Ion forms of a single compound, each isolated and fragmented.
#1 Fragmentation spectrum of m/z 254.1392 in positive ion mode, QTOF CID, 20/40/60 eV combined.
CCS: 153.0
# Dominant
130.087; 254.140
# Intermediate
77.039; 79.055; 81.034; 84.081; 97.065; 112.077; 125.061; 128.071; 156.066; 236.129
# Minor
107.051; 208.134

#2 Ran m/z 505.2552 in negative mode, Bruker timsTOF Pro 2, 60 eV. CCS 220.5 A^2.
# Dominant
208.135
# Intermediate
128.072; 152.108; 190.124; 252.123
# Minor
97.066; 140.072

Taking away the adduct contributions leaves 253.1319 from 254.1392 as [M+H]+; 253.1312 from 505.2552 as [2M-H]-.
FORMULA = C13H19NO4
FRAGMENTS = from the [M+H]+ precursor, 236.129 C13H18NO3+; 130.087 C6H12NO2+; 112.077 C6H10NO+; 84.081 C5H10N+; 79.055 C6H7+
SMILES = O=C(O)C1CCCN(C(=O)C2CC3CCC2O3)C1
NAME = 1-{7-oxabicyclo[2.2.1]heptane-2-carbonyl}piperidine-3-carboxylic acid
